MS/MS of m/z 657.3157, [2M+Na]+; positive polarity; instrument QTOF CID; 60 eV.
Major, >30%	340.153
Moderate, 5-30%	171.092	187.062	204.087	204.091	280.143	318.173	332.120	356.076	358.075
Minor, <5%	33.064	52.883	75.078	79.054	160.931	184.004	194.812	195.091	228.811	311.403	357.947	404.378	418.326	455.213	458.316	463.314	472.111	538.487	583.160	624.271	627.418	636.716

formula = C18H23NO4
precursor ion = C36H46N2NaO8+
groups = amide, benzene ring, pyrrolidine
smiles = c1c(CCC(=O)N2CCC3(CCOCC3)C2)ccc2c1OCO2
